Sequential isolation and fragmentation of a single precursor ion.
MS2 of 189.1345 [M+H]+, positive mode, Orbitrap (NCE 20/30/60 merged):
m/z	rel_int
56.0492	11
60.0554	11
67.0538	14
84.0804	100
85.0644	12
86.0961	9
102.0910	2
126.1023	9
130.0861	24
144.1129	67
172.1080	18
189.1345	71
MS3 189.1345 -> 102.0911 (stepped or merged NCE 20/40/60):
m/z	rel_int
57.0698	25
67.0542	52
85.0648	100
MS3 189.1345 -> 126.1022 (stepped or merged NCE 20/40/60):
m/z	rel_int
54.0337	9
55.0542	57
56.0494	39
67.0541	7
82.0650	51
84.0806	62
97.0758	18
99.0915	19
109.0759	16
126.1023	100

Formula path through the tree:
C7H17N4O2+ -(C2H5N3O)-> C5H12NO+
C7H17N4O2+ -(CH5NO2)-> C6H12N3+
- What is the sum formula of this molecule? C7H16N4O2
- Name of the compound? L-Homoarginine
- Give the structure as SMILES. NC(N)=NCCCCC(N)C(=O)O
- The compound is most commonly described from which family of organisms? Fabaceae
